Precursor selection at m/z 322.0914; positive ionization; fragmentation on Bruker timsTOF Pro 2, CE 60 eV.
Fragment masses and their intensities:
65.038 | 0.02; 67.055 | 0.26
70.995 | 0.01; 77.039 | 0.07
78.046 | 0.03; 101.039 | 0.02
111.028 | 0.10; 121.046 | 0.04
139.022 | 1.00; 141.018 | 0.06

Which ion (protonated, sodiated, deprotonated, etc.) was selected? [M+H]+. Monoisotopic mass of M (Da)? 321.0835. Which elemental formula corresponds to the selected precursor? C16H17FNO3S+. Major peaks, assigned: 121.046 C8H6F+; 77.039 C6H5+. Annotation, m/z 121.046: C8H6F+. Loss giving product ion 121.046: C8H11NO3S. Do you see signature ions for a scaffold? 77.039 = phenyl. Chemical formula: C16H16FNO3S. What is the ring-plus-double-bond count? 9. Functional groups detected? carboxylic acid; amide; benzene ring; thiophene; aryl fluoride. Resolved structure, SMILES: C(=O)(NCC(C(=O)O)c1ccc(F)cc1)c1cc(C)c(C)s1.
